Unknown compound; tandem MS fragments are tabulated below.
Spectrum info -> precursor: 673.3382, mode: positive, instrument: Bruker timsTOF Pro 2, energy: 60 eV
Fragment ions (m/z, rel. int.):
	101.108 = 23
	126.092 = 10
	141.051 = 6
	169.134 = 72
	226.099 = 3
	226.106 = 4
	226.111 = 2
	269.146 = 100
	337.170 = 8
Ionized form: [2M+H]+. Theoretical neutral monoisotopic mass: 336.1649. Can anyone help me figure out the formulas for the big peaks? 269.146 C14H19F2N2O+; 169.134 C9H17N2O+; 141.051 C8H7F2+; 126.092 C7H12NO+; 101.108 C5H13N2+. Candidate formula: C18H22F2N2O2. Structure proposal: c1cc(F)c(F)c(CCC(=O)N2CCCN(C(=O)C3CC3)CC2)c1.
